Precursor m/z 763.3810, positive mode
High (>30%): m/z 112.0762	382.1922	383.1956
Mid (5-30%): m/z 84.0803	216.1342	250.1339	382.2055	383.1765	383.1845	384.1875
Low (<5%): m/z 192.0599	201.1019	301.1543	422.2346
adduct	[2M+H]+
formula	C19H25F2N3O3
fragments	301.1543 C17H21N2O3+, 201.1019 C12H13N2O+, 112.0762 C6H10NO+, 84.0803 C5H10N+
smiles	O=C(CNC(=O)C1CCN(C(=O)CCc2ccccc2)CC1)NCC(F)F
instrument	Bruker timsTOF Pro 2
collision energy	stepped 20/40/60 eV
ccs	265.3
